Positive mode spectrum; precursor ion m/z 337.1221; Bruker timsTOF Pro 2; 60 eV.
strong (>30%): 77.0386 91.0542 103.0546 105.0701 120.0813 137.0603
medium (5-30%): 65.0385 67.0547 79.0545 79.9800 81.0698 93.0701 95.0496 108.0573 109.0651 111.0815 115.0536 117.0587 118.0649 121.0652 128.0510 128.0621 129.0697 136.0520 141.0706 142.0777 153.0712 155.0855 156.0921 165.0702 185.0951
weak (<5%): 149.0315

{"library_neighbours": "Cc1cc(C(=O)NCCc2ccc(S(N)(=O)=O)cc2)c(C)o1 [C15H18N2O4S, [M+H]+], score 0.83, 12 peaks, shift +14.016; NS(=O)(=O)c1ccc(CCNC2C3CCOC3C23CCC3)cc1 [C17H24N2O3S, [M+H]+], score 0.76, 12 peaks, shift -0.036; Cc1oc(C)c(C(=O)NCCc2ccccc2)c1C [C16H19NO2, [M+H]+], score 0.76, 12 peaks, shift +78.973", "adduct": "[M+H]+", "formula": "C16H20N2O4S", "diagnostic_ions": "91.0542 = benzyl/tropylium, 77.0386 = phenyl", "groups": "amide, sulfonamide, benzene ring, furan", "smiles": "Cc1oc(C)c(C(=O)NCCc2ccc(S(N)(=O)=O)cc2)c1C", "name": "2,4,5-trimethyl-N-[2-(4-sulfamoylphenyl)ethyl]furan-3-carboxamide"}
